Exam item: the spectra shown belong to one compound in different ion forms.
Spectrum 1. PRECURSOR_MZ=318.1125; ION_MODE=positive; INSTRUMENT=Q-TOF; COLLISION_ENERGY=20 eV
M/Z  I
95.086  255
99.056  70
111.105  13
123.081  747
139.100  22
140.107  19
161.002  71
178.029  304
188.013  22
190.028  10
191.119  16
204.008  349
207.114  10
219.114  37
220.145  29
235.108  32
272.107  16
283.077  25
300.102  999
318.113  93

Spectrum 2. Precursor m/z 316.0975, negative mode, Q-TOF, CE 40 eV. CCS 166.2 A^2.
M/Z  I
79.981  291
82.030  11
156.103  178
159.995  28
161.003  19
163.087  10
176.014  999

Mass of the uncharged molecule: 317.1052 from 318.1125 as [M+H]+, 317.1048 from 316.0975 as [M-H]-.
1. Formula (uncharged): C12H19N3O5S
2. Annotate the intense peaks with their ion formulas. from the [M+H]+ precursor, 300.102 C12H18N3O4S+; 204.008 C5H6N3O4S+; 161.002 C4H5N2O3S+; 123.081 C8H11O+; 95.086 C7H11+
3. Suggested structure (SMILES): Cc1onc(N)c1S(=O)(=O)NC1CCCCCC1C(=O)O
